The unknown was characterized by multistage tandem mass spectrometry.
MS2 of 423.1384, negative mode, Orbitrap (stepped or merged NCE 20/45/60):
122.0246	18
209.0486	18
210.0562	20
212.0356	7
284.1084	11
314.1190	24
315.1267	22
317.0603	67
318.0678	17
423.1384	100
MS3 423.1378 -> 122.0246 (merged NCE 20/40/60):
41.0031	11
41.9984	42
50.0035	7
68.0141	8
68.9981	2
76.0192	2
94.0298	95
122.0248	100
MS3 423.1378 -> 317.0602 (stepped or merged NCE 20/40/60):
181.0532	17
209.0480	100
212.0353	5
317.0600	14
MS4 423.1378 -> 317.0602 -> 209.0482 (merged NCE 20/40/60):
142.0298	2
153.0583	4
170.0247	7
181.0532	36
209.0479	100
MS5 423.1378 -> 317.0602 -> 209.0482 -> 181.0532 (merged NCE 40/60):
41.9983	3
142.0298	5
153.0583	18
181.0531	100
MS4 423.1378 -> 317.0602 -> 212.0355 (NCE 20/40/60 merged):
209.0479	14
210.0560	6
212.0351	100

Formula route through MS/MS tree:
C23H23N2O4S- -(C8H10)-> C15H13N2O4S- -(C2H6NO2S)-> C13H7NO2- -(CO)-> C12H7NO-
- What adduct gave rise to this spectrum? [M-H]-
- Formula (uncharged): C23H24N2O4S
- What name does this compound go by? N-{4-[(dimethylamino)sulfonyl]phenyl}-4-(2-phenylethoxy)benzamide
- Structural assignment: CN(C)S(=O)(=O)c1ccc(NC(=O)c2ccc(OCCc3ccccc3)cc2)cc1
